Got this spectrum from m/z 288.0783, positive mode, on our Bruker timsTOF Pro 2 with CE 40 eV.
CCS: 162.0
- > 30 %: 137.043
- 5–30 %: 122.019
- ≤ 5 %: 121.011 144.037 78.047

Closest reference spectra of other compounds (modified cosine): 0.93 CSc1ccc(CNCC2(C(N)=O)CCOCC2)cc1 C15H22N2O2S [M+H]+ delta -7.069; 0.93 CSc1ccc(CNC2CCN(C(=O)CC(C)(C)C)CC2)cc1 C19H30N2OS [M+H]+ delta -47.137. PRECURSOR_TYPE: [M+H]+. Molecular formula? C12H12F3N3S. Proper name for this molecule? N-{[4-(methylsulfanyl)phenyl]methyl}-4-(trifluoromethyl)-1H-imidazol-2-amine. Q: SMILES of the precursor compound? CSc1ccc(CNc2nc(C(F)(F)F)c[nH]2)cc1.
